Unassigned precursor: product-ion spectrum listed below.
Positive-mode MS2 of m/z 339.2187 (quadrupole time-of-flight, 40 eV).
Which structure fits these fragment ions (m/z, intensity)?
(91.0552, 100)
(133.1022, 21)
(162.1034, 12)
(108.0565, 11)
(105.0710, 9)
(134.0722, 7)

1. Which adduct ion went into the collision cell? [M+H]+
2. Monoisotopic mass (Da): 338.2107
3. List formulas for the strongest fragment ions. 162.1034 C9H12N3+, 134.0722 C7H8N3+, 133.1022 C10H13+, 108.0565 C5H6N3+, 91.0552 C7H7+
4. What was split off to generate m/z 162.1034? C11H15NO
5. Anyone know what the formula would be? C20H26N4O
6. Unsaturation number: 10
7. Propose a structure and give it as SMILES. CC(C)(Cc1ccccc1)C(=O)NC1CCN(c2ncccn2)CC1
